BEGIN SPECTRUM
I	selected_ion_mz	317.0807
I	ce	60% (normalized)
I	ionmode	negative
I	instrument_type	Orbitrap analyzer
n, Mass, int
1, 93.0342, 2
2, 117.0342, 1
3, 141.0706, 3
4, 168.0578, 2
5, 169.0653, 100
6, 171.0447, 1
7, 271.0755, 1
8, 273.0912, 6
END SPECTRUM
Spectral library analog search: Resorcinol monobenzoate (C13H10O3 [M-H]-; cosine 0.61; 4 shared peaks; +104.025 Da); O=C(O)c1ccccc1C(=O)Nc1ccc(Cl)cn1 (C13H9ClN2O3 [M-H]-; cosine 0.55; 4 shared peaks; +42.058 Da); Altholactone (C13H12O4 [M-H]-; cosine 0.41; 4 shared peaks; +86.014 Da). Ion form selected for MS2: [M-H]-. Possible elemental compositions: C9H16F2N2O8 (+1.6 ppm), C12H18N2O6S (-1.8 ppm), C10H15ClF4N4O (+2.9 ppm), C8H15ClN10S (-3.3 ppm), C20H14O4 (-3.9 ppm); 38 CHNOPSFCl formulas within 5 ppm. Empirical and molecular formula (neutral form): C20H14O4. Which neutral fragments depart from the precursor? CO2 (carbon dioxide) to 273.0912. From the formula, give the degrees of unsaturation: 14. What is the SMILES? O=C(O)c1ccccc1C(=O)c1ccc(O)c(-c2ccccc2)c1. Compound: Fendizoic acid.
